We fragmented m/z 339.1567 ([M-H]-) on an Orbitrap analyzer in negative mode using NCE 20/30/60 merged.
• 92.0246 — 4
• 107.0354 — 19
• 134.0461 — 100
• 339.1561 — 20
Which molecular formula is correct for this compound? C17H20N6O2. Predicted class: Organic acids and derivatives > Carboxylic acids and derivatives. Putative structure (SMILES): O=C(CCNc1ncnc2nc[nH]c12)NC(CO)Cc1ccccc1.
